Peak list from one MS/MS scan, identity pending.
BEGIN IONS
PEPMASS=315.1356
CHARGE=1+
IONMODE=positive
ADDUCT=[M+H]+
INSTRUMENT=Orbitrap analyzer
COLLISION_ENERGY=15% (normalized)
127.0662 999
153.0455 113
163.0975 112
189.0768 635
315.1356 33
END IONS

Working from [M+H]+: M = 315.1356 - 1.0073 = 314.1283 Da.
Accurate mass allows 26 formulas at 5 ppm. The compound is C15H15FN6O (-2.6 ppm, 11 rings plus double bonds).
Fragments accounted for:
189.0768 C9H9N4O+, loss of C6H7FN2
163.0975 C8H11N4+, loss of C7H5FN2O
153.0455 C7H6FN2O+, loss of C8H10N4
127.0662 C6H8FN2+, loss of C9H8N4O
Matched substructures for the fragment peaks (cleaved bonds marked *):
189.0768 *C(=O)Nc1cnc2c(c1)c(C)nn2C
163.0975 *Nc1cnc2c(c1)c(C)nn2C
153.0455 *C(=O)NCc1ncccc1F
127.0662 *NCc1ncccc1F
The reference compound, Cc1nn(C)c2ncc(NC(=O)NCc3ncccc3F)cc12, has the formula C15H15FN6O.
